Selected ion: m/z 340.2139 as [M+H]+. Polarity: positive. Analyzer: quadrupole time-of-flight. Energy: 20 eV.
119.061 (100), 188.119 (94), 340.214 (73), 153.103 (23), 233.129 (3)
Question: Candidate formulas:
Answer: C19H25N5O (+2.1 ppm), C14H25F4N5 (+5.9 ppm), C14H31FN3O3P (-6.1 ppm), C16H31F2NO2S (+6.7 ppm), C16H29N5OS (-7.8 ppm); 21 CHNOPSFCl formulas within 10 ppm
Question: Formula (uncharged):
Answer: C19H25N5O
Question: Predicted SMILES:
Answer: CN(C)Cc1cc(OC2CCN(Cc3cc(C#N)n(C)c3)C2)ccn1
